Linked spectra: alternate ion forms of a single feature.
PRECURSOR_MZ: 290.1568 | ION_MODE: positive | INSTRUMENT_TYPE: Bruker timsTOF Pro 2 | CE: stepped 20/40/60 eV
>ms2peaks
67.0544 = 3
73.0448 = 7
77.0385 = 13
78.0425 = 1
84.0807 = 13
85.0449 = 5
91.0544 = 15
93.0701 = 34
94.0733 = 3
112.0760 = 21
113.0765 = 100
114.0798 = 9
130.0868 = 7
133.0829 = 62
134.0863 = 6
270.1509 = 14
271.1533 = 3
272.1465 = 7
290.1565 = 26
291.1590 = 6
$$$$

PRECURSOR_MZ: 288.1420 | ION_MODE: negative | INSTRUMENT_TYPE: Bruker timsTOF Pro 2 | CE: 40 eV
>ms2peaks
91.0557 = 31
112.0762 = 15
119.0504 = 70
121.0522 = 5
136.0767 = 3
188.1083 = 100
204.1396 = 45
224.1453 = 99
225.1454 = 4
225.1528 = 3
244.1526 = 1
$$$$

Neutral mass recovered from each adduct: 289.1495 from 290.1568 as [M+H]+, 289.1493 from 288.1420 as [M-H]-.
Molecular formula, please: C14H21F2NO3
Annotate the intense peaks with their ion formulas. from the [M+H]+ precursor, 133.0829 C7H11F2+, 113.0765 C7H10F+, 112.0760 C6H10NO+, 93.0701 C7H9+, 91.0544 C7H7+
Enter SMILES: CC1(C(=O)N2CCCC(C(=O)O)C2)CCC(F)(F)CC1
Title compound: 1-(4,4-difluoro-1-methylcyclohexanecarbonyl)piperidine-3-carboxylic acid
